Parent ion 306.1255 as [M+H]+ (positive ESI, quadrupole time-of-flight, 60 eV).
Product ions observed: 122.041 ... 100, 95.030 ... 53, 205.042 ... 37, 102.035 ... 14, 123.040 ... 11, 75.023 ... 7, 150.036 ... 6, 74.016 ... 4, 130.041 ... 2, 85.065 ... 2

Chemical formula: C15H16FN3O3. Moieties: amide, phenol, benzene ring, pyrazole, aryl fluoride. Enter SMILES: O=C(NCC1CCCO1)c1nn(-c2ccccc2F)cc1O.
